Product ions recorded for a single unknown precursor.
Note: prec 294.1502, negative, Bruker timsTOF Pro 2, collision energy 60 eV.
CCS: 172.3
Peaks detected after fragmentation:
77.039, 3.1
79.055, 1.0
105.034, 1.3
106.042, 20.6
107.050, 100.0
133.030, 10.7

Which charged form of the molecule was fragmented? [M-H]-
What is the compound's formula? C19H21NO2
Candidate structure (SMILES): Cc1ccccc1C1(CNC(=O)Cc2ccccc2O)CC1
